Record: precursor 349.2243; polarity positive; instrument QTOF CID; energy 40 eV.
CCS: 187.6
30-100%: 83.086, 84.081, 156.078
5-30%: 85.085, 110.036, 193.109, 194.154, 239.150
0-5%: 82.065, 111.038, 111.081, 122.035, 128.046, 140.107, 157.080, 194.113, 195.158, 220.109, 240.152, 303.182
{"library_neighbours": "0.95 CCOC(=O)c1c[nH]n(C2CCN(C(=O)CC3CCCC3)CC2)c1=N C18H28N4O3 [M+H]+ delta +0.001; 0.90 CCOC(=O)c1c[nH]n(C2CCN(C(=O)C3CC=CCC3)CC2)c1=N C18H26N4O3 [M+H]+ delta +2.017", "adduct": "[M+H]+", "candidate_formulas": "C18H28N4O3 (+2.5 ppm), C18H28F4N2 (-5.3 ppm), C13H26F2N8O (-7.9 ppm), C23H28N2O (-9.0 ppm), C15H30ClFN6 (-9.8 ppm); 21 CHNOPSFCl formulas within 10 ppm", "formula": "C18H28N4O3", "fragments": "156.078 C6H10N3O2+; 84.081 C5H10N+; 83.086 C6H11+", "name": "ethyl 2-(1-cyclohexanecarbonylpiperidin-4-yl)-3-imino-2,3-dihydro-1H-pyrazole-4-carboxylate", "smiles": "CCOC(=O)c1c[nH]n(C2CCN(C(=O)C3CCCCC3)CC2)c1=N"}
